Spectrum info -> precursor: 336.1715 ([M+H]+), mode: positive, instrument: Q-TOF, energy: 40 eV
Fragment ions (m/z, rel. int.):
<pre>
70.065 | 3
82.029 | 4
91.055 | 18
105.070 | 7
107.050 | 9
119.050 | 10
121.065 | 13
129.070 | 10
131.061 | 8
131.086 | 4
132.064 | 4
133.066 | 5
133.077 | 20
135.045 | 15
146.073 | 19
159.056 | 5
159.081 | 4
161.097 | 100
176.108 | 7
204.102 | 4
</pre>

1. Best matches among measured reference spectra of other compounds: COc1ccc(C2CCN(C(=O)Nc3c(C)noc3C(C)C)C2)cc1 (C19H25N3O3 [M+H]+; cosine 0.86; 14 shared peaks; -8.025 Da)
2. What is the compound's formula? C20H21N3O2
3. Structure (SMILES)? COc1cccc(C2CCCN2C(=O)Nc2ccc3[nH]ccc3c2)c1
